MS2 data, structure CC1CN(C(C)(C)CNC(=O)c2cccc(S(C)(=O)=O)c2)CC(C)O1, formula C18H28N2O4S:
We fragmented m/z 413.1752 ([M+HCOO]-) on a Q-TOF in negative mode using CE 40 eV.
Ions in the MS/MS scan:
strong (>30%): 155.017 [C7H7O2S-] 367.171 [C18H27N2O4S-]
medium (5-30%): 78.985 [CH3O2S-] 368.181 [C18H28N2O4S-]
weak (<5%): 92.026 368.168
CCS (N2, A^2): 200.3
